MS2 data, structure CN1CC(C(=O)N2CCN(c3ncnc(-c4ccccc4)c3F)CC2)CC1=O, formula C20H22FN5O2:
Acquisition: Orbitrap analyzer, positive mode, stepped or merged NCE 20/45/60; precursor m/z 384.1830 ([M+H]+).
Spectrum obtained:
strong (>30%): 384.1831
medium (5-30%): 44.0494 98.0598 124.0754 216.0932 259.1354 313.1459 341.1406
